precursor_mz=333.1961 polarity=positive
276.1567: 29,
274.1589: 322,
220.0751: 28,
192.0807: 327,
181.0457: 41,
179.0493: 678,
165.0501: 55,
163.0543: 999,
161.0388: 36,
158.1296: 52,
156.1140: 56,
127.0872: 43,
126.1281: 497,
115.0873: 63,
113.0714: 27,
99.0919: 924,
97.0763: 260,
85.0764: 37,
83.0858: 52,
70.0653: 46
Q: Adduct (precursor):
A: [M+H]+
Q: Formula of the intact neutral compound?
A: C14H28N4O3S
Q: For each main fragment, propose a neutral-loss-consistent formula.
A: 274.1589 C12H24N3O2S+, 158.1296 C7H16N3O+, 156.1140 C7H14N3O+, 115.0873 C5H11N2O+, 99.0919 C5H11N2+, 97.0763 C5H9N2+, 83.0858 C6H11+, 70.0653 C4H8N+
Q: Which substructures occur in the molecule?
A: amide, tertiary amine, sulfonamide, piperazine
Q: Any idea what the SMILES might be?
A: CN(C1CCCCC1)S(=O)(=O)N1CCN(CCC(N)=O)CC1
Q: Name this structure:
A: 3-{4-[cyclohexyl(methyl)sulfamoyl]piperazin-1-yl}propanamide
Q: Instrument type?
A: Bruker timsTOF Pro 2
Q: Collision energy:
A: 40 eV
Q: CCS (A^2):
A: 182.6
